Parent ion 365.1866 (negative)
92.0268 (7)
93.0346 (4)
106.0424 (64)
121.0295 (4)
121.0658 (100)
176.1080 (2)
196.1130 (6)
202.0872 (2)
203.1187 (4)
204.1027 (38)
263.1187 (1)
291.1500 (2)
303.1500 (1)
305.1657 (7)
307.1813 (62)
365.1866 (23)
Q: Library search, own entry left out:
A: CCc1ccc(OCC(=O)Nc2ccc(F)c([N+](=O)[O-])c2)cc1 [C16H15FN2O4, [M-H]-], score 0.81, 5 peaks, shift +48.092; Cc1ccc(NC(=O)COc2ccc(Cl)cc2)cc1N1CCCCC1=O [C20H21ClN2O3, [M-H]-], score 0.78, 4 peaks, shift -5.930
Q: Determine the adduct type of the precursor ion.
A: [M-H]-
Q: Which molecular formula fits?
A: C22H26N2O3
Q: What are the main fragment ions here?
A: 307.1813 C20H23N2O-, 121.0658 C8H9O-, 106.0424 C7H6O-
Q: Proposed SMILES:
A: CCc1cccc(OCC(=O)Nc2cccc(C(=O)N3CCCCC3)c2)c1
Q: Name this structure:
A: 2-(3-ethylphenoxy)-N-[3-(1-piperidinylcarbonyl)phenyl]acetamide
Q: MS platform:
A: Orbitrap ID-X, MSn scans merged into one pseudo-MS2
Q: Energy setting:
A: merged NCE 20/40/45/60
